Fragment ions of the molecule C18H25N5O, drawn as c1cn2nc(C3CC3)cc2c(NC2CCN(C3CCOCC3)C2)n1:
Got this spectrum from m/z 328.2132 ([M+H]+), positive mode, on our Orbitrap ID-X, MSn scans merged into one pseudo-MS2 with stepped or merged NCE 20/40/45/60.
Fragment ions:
51.0229 3
55.0540 5
67.0540 4
70.0649 18
78.0337 4
82.0649 7
97.0396 3
105.0446 12
110.0963 11
132.0555 15
150.0661 7
157.0634 3
158.0586 9
158.0711 3
159.0664 15
199.0977 58
215.1293 10
227.1292 41
244.1557 16
328.2131 100
